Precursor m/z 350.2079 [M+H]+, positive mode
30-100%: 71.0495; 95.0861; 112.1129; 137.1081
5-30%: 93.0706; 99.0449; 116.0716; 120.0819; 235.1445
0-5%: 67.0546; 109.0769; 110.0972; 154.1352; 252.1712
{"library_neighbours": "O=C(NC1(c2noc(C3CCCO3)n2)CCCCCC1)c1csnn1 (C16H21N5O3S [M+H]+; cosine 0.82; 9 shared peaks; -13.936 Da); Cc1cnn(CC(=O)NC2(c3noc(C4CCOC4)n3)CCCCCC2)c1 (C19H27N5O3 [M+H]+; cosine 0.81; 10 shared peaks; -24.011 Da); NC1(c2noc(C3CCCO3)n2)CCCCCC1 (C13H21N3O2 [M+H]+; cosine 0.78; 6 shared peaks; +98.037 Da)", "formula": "C18H27N3O4", "smiles": "O=C(NC1(c2noc(C3CCOC3)n2)CCCCCC1)C1CCCO1", "instrument": "Bruker timsTOF Pro 2", "collision_energy": "40 eV", "ccs": "182.6"}
